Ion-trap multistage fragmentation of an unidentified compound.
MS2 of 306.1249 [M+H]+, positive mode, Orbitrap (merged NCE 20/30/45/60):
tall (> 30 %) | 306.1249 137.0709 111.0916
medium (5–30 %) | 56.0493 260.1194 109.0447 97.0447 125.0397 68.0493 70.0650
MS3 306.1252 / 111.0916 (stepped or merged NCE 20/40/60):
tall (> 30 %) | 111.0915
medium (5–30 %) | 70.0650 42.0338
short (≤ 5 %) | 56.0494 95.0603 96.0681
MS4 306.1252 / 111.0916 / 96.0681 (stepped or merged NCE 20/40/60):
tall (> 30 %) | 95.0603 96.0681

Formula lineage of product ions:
C15H17FN3O3+, minus C9H6FNO3 gives C6H11N2+, minus CH3 gives C5H8N2+
What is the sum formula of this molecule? C15H16FN3O3. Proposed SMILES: Cc1nn(C)c(C)c1C(=O)NC(C(=O)O)c1ccccc1F. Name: 2-(2-fluorophenyl)-2-[(1,3,5-trimethyl-1H-pyrazol-4-yl)formamido]acetic acid.
